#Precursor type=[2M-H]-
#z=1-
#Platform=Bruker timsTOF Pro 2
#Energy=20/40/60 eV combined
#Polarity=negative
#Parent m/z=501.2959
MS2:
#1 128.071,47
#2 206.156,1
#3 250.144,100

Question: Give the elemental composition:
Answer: C14H21NO3
Question: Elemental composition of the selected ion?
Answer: C28H41N2O6-
Question: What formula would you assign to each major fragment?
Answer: 250.144 C14H20NO3-, 128.071 C6H10NO2-
Question: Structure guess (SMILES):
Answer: C1(CC(=O)N2CCC(C)(C(=O)O)C2)=CCCCC1
